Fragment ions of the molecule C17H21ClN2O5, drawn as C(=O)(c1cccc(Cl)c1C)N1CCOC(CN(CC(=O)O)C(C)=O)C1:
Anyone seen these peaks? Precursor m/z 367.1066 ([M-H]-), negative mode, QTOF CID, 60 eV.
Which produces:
Tall (above 30% of base peak): m/z 72.0457 [C3H6NO-]
Medium (5-30%): m/z 125.0169 [C7H6Cl-], 210.0329 [C10H9ClNO2-], 169.0068, 86.0616 [C4H8NO-], 86.0241 [C3H4NO2-], 74.0250 [C2H4NO2-], 194.0382 [C10H9ClNO-]
Short (below 5%): m/z 212.0469 [C10H11ClNO2-], 150.9958 [C8H4ClO-], 168.0232 [C8H7ClNO-], 66.0344 [C4H4N-], 212.0561 [C9H10NO5-], 178.0058 [C9H5ClNO-]
Collision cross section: 180.8
